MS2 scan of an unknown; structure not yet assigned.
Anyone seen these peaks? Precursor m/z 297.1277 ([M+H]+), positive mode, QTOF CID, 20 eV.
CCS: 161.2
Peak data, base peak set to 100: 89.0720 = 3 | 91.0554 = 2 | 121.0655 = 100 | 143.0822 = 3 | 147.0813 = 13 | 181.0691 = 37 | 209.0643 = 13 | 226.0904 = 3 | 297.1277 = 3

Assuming [M+H]+, what neutral mass results? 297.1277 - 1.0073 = 296.1204 Da.
Candidate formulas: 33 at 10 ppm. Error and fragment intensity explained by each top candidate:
C14H20N2O3S +3.2 ppm, 97%
C8H21N6O2PS +6.7 ppm, 96%
C9H18F2N6OS -9.0 ppm, 86%
C11H16N6O4 -9.7 ppm, 88%
Fragment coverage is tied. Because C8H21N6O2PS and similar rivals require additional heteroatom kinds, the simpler C14H20N2O3S is chosen (+3.2 ppm; RDBE 6).
Interpretation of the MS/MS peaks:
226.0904 C11H16NO2S+, loss of C3H5NO
209.0643 C11H13O2S+, loss of C3H8N2O
181.0691 C10H13OS+, loss of C4H8N2O2
143.0822 C6H11N2O2+, loss of C8H10OS
121.0655 C8H9O+, loss of C6H12N2O2S
Structural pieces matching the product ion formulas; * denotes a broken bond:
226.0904 *NC(=O)C(C)SCc1cccc(OC)c1
209.0643 *C(=O)C(C)SCc1cccc(OC)c1
181.0691 *C(C)SCc1cccc(OC)c1
143.0822 *C(C)C(=O)NC(=O)NCC
Best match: CCNC(=O)NC(=O)C(C)SCc1cccc(OC)c1 [C14H20N2O3S]
